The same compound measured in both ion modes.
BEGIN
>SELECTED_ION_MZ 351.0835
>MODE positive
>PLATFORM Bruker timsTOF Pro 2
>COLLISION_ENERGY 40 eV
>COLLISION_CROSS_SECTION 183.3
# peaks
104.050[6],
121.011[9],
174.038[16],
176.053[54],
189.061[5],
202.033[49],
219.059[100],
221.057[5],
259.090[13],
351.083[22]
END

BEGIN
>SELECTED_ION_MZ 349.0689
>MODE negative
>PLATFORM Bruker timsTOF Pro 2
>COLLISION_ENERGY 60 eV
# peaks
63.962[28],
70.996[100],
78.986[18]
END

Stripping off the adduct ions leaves 350.0762 from 351.0835 as [M+H]+; 350.0762 from 349.0689 as [M-H]-.
Neutral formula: C16H18N2O3S2. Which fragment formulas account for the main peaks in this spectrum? from the [M+H]+ precursor, 259.090 C14H15N2OS+; 219.059 C11H11N2OS+; 202.033 C11H8NOS+; 176.053 C10H10NS+; 174.038 C10H8NS+. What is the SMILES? Cc1nc(-c2ccccc2)sc1C(=O)NC1(C)CCS(=O)(=O)C1.
